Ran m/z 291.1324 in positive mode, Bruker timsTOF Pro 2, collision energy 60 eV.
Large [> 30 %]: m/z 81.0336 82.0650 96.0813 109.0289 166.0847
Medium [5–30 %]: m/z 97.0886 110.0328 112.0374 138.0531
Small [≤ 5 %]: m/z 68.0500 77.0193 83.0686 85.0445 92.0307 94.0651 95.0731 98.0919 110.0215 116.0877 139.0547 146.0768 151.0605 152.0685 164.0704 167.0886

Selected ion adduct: [M+H]+
Which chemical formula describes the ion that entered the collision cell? C13H18F3N2O2+
Which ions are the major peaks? 166.0847 C7H11F3N+; 138.0531 C5H7F3N+; 112.0374 C3H5F3N+; 109.0289 C6H5O2+; 97.0886 C6H11N+; 96.0813 C6H10N+; 82.0650 C5H8N+; 81.0336 C5H5O+
Q: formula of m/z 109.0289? C6H5O2+
Q: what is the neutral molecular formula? C13H17F3N2O2
From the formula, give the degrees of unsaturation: 5
Can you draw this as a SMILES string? CN1CC(NC(=O)c2coc(C)c2)CCC1C(F)(F)F
